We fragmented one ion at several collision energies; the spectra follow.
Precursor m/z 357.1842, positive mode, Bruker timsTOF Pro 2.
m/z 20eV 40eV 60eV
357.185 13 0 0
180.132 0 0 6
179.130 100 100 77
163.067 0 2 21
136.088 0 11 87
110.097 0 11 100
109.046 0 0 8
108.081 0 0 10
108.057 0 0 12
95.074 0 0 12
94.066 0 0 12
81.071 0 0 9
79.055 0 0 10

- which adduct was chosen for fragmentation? [M+H]+
- Molecular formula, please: C18H21FN6O
- Exam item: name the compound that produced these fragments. 1-{[3-(4-fluoro-3-methylphenyl)-1,2,4-oxadiazol-5-yl]methyl}-3-[(1H-1,2,4-triazol-1-yl)methyl]piperidine
- Compound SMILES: c1(F)ccc(-c2noc(CN3CCCC(Cn4cncn4)C3)n2)cc1C
